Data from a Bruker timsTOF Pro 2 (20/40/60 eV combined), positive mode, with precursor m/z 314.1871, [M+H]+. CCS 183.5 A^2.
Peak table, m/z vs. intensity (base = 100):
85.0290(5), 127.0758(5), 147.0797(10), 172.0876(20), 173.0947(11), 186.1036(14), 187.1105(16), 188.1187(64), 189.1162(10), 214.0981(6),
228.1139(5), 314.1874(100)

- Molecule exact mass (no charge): 313.1790
- Parent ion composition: C18H24N3O2+
- Major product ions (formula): 228.1139 C13H14N3O+, 214.0981 C12H12N3O+, 188.1187 C11H14N3+, 186.1036 C11H12N3+, 172.0876 C10H10N3+, 127.0758 C7H11O2+, 85.0290 C4H5O2+
- What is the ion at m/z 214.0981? C12H12N3O+
- Mass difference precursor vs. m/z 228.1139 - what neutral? C5H10O
- Which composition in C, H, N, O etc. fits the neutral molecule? C18H23N3O2
- Sum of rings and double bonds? 9
- Present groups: amide; benzene ring; imidazole
- Write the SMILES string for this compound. Cn1c(C2CC2)nc2cc(NC(=O)CCC3CCCO3)ccc21
- Can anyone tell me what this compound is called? N-(2-cyclopropyl-1-methyl-1H-1,3-benzodiazol-5-yl)-3-(oxolan-2-yl)propanamide
